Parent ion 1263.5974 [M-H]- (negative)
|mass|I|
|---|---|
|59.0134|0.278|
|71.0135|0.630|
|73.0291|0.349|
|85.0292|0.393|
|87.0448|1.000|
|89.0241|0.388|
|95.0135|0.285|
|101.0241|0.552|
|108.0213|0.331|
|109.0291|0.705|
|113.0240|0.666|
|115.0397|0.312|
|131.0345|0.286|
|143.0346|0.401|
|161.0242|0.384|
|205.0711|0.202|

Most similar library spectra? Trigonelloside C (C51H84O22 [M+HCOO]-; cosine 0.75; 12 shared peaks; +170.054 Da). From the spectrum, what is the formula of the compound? C60H96O28. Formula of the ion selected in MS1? C60H95O28-. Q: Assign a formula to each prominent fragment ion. 113.0240 C5H5O3-; 87.0448 C4H7O2-; 71.0135 C3H3O2-. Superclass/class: Prenol lipids / Terpene glycosides. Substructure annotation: carboxylic acid; ester; alcohol; glycoside. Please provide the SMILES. O(C1OC(CO)C(O)C(O)C1OC1OC(CO)C(O)C(O)C1O)C1C(O)C(OC2C(C)OC(OC3CCC4(C)C(CCC5(C)C4CC=C4C6CC(C)(C)C(OC(C)=O)C(OC(=O)C(C)C)C6(CO)C(O)C(O)C45C)C3(C)C)C(O)C2O)OC(C(=O)O)C1O. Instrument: Orbitrap ID-X. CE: stepped or merged NCE 20/30/45/60.
